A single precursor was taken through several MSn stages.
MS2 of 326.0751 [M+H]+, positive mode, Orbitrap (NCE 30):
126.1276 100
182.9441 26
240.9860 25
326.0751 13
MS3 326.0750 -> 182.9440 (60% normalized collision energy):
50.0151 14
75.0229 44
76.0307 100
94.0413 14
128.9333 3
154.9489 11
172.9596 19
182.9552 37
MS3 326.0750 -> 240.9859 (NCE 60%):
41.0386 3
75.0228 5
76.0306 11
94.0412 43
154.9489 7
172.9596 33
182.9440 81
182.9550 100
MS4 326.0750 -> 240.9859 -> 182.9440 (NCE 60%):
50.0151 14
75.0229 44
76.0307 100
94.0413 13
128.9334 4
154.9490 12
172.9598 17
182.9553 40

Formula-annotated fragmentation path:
C15H21BrNO2+ -(C8H17NO)-> C7H4BrO+
C15H21BrNO2+ -(C5H11N)-> C10H10BrO2+ -(C3H6O)-> C7H4BrO+
{"formula": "C15H20BrNO2", "smiles": "C1CCCCN1CC(C)OC(=O)c1ccccc1Br", "name": "1-(piperidin-1-yl)propan-2-yl 2-bromobenzoate"}
